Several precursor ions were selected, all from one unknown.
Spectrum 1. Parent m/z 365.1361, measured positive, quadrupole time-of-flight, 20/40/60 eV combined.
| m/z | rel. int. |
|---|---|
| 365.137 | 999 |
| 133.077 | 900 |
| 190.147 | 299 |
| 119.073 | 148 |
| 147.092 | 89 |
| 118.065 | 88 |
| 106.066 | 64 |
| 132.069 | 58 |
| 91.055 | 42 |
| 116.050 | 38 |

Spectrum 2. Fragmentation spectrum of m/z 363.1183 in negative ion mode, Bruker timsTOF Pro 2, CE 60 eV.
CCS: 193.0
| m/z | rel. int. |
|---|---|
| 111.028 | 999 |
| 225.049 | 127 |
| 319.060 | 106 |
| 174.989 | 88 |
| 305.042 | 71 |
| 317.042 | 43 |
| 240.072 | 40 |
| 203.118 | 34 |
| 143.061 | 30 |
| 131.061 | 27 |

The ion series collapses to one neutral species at 364.1288 from 365.1361 as [M+H]+, 364.1256 from 363.1183 as [M-H]-.
What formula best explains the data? C18H24N2O2S2. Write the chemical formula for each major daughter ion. from the [M-H]- precursor, 319.060 C15H15N2O2S2-; 305.042 C14H13N2O2S2-; 174.989 C6H7O2S2-; 143.061 C9H7N2-; 111.028 C6H7S-. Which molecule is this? N-(2-butyl-2,3-dihydro-1H-isoindol-4-yl)-5-ethylthiophene-2-sulfonamide. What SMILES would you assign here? CCCCN1Cc2cccc(NS(=O)(=O)c3ccc(CC)s3)c2C1.
